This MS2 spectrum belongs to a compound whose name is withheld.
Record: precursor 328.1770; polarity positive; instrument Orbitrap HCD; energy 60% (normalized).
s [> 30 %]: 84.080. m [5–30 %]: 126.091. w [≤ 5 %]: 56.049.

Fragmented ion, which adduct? [M+H]+. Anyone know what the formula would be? C17H21N5O2. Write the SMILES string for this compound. CC(=O)N1CCCCC1C(=O)NCc1cccc(-n2cncn2)c1. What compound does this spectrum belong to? 1-acetyl-N-{[3-(1H-1,2,4-triazol-1-yl)phenyl]methyl}piperidine-2-carboxamide.
